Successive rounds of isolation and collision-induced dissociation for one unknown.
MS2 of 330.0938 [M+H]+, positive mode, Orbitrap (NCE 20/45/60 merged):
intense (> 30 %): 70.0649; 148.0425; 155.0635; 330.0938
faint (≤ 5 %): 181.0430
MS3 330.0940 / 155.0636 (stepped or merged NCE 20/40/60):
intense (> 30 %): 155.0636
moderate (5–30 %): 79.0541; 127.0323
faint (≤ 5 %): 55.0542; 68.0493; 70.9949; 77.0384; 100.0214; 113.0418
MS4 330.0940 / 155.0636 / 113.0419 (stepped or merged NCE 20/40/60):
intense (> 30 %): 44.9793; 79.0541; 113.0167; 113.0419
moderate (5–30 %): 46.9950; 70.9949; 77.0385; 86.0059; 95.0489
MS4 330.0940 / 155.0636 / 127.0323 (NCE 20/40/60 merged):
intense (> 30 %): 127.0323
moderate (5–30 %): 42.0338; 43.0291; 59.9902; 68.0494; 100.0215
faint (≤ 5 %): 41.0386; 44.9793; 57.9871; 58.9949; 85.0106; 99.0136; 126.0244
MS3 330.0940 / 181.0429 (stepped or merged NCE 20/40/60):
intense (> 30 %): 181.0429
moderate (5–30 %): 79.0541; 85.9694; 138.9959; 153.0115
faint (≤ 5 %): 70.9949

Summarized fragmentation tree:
C13H20N3O3S2+, minus C6H9NO3S gives C7H11N2S+, minus CH2N2 gives C6H9S+
C13H20N3O3S2+, minus C6H9NO3S gives C7H11N2S+, minus C2H4 gives C5H7N2S+
C13H20N3O3S2+, minus C5H11NO2S gives C8H9N2OS+
formula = C13H19N3O3S2
smiles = CS(=O)(=O)N1CCCC1C(=O)Nc1nc2c(s1)CCCC2
